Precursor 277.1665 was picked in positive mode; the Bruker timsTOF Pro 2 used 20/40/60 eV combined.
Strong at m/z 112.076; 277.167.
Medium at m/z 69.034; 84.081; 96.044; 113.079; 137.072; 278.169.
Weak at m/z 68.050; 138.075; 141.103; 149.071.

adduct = [M+H]+
candidate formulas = C14H20N4O2 (+2.2 ppm), C12H25N2O3P (-3.8 ppm), C14H28OS2 (+3.9 ppm), C13H25ClN2O2 (-4.5 ppm), C13H24O6 (+7.0 ppm); 8 CHNOPSFCl formulas within 10 ppm
formula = C14H20N4O2
fragments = 149.071 C8H9N2O+, 141.103 C7H13N2O+, 137.072 C7H9N2O+, 112.076 C6H10NO+, 96.044 C5H6NO+, 84.081 C5H10N+, 69.034 C4H5O+
smiles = n1cnc2c(c1OC)CN(CCN1CCCC1=O)CC2
name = 1-(2-{4-methoxy-5H,6H,7H,8H-pyrido[4,3-d]pyrimidin-6-yl}ethyl)pyrrolidin-2-one
